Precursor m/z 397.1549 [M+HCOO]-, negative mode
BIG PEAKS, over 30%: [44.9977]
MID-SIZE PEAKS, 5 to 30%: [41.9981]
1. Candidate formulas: C16H24N4O3S (-0.6 ppm), C16H30ClO4P (-0.9 ppm), C18H25ClF4 (-4.0 ppm); 26 CHNOPSFCl formulas within 5 ppm
2. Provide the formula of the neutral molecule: C16H24N4O3S
3. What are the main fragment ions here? 41.9981 CNO-
4. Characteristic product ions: 41.9981 = cyanate
5. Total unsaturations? 7
6. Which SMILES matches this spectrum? Cc1ccc(S(=O)(=O)N2CCC(N3CCNCC3)C2)cc1C(N)=O
7. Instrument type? Orbitrap ID-X
8. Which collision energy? NCE 60%
